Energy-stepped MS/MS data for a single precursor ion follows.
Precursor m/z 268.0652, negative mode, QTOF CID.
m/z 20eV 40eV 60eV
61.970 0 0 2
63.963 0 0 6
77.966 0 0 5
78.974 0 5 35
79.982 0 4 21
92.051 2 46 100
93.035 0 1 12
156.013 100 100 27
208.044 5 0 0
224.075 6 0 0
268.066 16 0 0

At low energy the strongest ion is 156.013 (C6H6NO2S-), but at high energy 92.051 (C6H6N-) outgrows it.
Q: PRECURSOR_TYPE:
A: [M-H]-
Q: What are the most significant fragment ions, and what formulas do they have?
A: 156.013 C6H6NO2S-, 93.035 C6H5O-, 92.051 C6H6N-, 79.982 H2NO2S-, 78.974 HNO2S-
Q: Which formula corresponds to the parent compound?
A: C12H15NO4S
Q: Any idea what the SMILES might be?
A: O=C(O)CC1(NS(=O)(=O)c2ccccc2)CCC1
